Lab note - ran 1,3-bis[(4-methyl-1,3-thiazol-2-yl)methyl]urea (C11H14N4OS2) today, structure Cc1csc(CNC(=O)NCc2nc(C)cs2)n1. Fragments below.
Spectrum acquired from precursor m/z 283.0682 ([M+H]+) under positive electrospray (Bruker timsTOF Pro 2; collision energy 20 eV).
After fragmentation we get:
112.0222 | 76 (C5H6NS+); 114.0177 | 4; 129.0491 | 86 (C5H9N2S+); 131.0448 | 5; 155.0281 | 100 (C6H7N2OS+); 157.0244 | 6; 283.0690 | 5 (C11H15N4OS2+)
Collision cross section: 161.3
